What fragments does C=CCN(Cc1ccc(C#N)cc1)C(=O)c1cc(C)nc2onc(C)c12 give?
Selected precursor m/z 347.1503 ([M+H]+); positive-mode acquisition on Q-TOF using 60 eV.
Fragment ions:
89.039;68 <C7H5+>
90.035;6
103.055;3
105.045;4 <C6H5N2+>
116.050;100 <C8H6N+>
120.069;2 <C7H8N2+>
133.040;3 <C7H5N2O+>
135.056;6 <C7H7N2O+>
161.035;4 <C8H5N2O2+>
CCS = 184.8
